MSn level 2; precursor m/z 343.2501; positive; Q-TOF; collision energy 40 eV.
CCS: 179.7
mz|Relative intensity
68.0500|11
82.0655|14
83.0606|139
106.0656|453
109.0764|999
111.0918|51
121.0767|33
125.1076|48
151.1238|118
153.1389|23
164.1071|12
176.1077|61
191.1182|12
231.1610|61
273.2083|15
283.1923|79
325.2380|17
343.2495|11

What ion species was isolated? [M+H]+. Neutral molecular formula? C20H30N4O. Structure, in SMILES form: CCCC(=O)Nc1ccc(CNC(C)c2cnn(C(C)C)c2C)cc1.
